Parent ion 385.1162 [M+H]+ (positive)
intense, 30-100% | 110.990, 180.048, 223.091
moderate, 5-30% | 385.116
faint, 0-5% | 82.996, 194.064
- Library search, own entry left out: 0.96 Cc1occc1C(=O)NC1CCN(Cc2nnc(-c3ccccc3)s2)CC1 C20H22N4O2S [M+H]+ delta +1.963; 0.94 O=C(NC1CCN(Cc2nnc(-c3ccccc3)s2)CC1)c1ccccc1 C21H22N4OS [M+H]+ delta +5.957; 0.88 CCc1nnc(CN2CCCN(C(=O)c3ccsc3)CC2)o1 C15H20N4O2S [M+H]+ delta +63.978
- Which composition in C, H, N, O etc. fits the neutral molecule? C19H20N4OS2
- functional_groups: amide, tertiary amine, benzene ring, piperidine, thiophene
- Compound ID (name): N-{1-[(5-phenyl-1,3,4-thiadiazol-2-yl)methyl]piperidin-4-yl}thiophene-3-carboxamide
- Structure, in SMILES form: O=C(NC1CCN(Cc2nnc(-c3ccccc3)s2)CC1)c1ccsc1
- Instrument: Bruker timsTOF Pro 2
- Collision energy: 20/40/60 eV combined
- CCS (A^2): 197.5
